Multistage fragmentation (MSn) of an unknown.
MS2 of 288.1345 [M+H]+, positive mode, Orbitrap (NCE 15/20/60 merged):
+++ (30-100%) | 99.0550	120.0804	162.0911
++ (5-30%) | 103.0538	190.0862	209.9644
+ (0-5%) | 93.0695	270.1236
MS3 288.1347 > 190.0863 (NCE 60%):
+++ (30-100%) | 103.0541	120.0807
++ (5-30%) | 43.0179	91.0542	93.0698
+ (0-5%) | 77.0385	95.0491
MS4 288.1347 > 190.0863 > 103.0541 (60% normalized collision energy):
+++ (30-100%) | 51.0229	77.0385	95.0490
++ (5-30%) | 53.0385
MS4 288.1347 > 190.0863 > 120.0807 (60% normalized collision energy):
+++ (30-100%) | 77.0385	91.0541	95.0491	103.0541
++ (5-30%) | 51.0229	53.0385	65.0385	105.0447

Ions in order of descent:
C15H18N3O3+ -(C4H6N2O)-> C11H12NO2+ -(C3H5NO2)-> C8H7+
C15H18N3O3+ -(C4H6N2O)-> C11H12NO2+ -(C3H2O2)-> C8H10N+
1. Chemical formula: C15H17N3O3
2. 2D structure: CC(=O)NC(Cc1ccccc1)C(=O)Nc1cc(C)on1
